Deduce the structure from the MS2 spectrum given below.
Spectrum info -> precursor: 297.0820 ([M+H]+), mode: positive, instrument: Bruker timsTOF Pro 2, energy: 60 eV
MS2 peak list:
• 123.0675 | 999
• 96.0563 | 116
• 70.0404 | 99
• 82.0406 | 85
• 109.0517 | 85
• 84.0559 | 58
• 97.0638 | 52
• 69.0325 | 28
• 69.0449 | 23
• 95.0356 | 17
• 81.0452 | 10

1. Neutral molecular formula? C12H13FN4O2S
2. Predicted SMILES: Cc1ccc(F)c(S(=O)(=O)N2CCCn3ncnc32)c1
